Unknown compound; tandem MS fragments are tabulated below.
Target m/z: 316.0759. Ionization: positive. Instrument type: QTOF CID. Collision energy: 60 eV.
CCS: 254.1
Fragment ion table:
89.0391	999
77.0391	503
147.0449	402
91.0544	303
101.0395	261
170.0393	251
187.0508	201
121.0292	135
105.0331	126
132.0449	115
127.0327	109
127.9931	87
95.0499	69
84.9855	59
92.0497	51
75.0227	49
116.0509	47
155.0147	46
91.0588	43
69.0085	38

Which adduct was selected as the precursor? [M+H]+
Which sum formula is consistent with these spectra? C15H13N3O3S
Library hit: 4-oxo-N-[5-(propan-2-yl)-1,3,4-thiadiazol-2-yl]-4H-chromene-2-carboxamide
Candidate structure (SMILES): CC(C)c1nnc(NC(=O)c2cc(=O)c3ccccc3o2)s1
